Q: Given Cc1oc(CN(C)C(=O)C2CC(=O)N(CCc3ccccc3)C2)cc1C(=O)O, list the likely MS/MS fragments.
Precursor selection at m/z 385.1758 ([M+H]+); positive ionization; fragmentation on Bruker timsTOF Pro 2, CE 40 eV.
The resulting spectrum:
High (>30%): 105.0707 121.0294 139.0399
Mid (5-30%): 134.0973 178.0871 206.0818 225.0916 339.1714 367.1657
Low (<5%): 123.0455 134.0612 146.0970 152.0719 188.1085
CCS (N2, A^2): 208.9
